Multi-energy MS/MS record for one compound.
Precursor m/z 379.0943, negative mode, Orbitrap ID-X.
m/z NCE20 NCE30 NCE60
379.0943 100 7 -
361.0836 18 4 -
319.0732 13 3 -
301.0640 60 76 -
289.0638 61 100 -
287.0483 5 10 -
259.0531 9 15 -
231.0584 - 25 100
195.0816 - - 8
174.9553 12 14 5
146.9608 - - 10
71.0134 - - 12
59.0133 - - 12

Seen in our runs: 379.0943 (C19H20ClO6-) tops the low-energy scan, 231.0584 (C14H12ClO-) tops the high-energy scan.
Which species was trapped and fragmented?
[M-H]-
Which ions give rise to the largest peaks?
361.0836 C19H18ClO5-; 319.0732 C17H16ClO4-; 301.0640 C17H14ClO3-; 289.0638 C16H14ClO3-; 287.0483 C16H12ClO3-; 259.0531 C15H12ClO2-; 231.0584 C14H12ClO-; 71.0134 C3H3O2-
Which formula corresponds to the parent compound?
C19H21ClO6
Predicted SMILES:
OC1C(CO)OC(c2ccc(Cl)c(Cc3ccc(O)cc3)c2)C(O)C1O
